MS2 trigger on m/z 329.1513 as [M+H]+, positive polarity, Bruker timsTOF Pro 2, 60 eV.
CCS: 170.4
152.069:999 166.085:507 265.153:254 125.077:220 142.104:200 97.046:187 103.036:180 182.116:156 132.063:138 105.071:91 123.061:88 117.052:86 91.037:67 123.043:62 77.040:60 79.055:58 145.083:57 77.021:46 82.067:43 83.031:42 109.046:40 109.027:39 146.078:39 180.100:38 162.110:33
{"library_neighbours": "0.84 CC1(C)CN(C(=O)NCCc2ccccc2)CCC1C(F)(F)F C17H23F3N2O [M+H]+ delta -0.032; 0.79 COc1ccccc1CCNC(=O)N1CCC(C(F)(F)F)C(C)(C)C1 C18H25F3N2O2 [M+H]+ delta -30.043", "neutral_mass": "328.1432", "candidate_formulas": "C15H27ClF2OS (+0.3 ppm), C17H25ClO4 (-0.3 ppm), C13H23F3N2O2S (+2.4 ppm), C13H26FO6P (-3.3 ppm); 50 CHNOPSFCl formulas within 10 ppm", "formula": "C13H23F3N2O2S", "precursor_ion": "C13H24F3N2O2S+", "rdbe": "2", "smiles": "CC(CS(C)=O)NC(=O)N1CCC(C(F)(F)F)C(C)(C)C1"}
